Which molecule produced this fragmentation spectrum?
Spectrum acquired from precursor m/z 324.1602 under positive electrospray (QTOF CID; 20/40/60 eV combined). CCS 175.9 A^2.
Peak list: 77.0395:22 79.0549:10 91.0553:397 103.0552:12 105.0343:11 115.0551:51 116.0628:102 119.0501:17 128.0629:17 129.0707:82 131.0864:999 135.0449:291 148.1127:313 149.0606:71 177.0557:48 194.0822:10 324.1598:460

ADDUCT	[M+H]+
PRECURSOR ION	C20H22NO3+
FORMULA	C20H21NO3
SMILES	O=C(CCc1cccc2c1OCO2)NCC1CCc2ccccc21
